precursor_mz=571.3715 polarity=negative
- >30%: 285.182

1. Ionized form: [2M-H]-
2. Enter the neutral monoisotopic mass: 286.1893
3. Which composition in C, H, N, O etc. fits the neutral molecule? C14H26N2O4
4. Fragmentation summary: 285.182 C14H25N2O4-
5. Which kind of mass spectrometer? Bruker timsTOF Pro 2
6. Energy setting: 20 eV
7. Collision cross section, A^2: 242.5
